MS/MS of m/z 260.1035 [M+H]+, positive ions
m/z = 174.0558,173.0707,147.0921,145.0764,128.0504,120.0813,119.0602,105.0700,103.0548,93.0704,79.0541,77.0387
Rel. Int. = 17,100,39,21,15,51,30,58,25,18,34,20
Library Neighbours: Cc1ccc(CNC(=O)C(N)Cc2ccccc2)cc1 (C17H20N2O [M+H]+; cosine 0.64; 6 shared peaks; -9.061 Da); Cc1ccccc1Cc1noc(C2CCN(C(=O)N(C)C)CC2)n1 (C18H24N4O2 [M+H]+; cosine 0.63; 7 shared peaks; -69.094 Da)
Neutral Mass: 259.0957
Candidate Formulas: C7H19Cl2N5O (-1.7 ppm), C13H13N3O3 (+2.1 ppm), C10H14FN3O4 (-2.4 ppm), C7H15F2N3O5 (-6.8 ppm), C13H13F4N (-8.4 ppm); 21 CHNOPSFCl formulas within 10 ppm
Formula: C13H13N3O3
Precursor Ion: C13H14N3O3+
Groups: carbamate, benzene ring
Smiles: CCc1ccc(-c2noc(C3COC(=O)N3)n2)cc1
Name: (4R)-4-[3-(4-ethylphenyl)-1,2,4-oxadiazol-5-yl]-1,3-oxazolidin-2-one
Instrument: Bruker timsTOF Pro 2
Collision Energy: 40 eV
Ccs: 159.8
